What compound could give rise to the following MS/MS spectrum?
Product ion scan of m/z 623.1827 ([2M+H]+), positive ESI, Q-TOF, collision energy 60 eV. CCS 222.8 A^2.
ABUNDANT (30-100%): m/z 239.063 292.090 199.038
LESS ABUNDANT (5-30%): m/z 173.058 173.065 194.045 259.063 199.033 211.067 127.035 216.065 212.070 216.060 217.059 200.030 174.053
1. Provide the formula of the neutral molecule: C14H12F3N3O2
2. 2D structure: N#CCCN1C(=O)CC(c2ccc(C(F)(F)F)cc2)NC1=O
3. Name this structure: 3-{2,6-dioxo-4-[4-(trifluoromethyl)phenyl]-1,3-diazinan-1-yl}propanenitrile
